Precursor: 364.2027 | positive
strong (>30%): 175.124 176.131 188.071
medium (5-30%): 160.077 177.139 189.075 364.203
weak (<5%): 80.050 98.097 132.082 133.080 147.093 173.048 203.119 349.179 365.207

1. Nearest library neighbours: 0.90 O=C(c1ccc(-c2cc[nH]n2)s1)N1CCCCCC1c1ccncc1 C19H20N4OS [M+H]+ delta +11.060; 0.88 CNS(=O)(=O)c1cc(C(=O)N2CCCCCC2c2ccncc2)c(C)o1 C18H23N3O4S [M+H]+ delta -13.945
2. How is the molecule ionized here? [M+H]+
3. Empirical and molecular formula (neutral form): C22H25N3O2
4. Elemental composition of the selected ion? C22H26N3O2+
5. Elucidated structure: CC1(C)C(=O)Nc2ccc(C(=O)N3CCCCCC3c3ccncc3)cc21
6. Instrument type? Bruker timsTOF Pro 2
7. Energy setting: 40 eV
8. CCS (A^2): 199.3
